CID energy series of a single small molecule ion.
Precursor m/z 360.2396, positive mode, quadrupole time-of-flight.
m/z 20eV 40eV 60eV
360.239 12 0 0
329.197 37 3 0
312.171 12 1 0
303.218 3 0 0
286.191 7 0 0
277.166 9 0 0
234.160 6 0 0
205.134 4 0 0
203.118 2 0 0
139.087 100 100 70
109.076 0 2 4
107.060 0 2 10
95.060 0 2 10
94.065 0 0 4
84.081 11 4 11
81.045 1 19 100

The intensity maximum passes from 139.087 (C7H11N2O+) at low energy to 81.045 (C4H5N2+) at high energy.
Q: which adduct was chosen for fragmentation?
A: [M+H]+
Q: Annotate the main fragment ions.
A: 329.197 C18H25N4O2+, 312.171 C18H22N3O2+, 139.087 C7H11N2O+, 107.060 C6H7N2+, 95.060 C5H7N2+, 84.081 C5H10N+, 81.045 C4H5N2+
Q: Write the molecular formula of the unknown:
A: C19H29N5O2
Q: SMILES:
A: CNC(=O)c1ccc(C2CCCCN2Cc2cnn(CCOC)c2)n1C
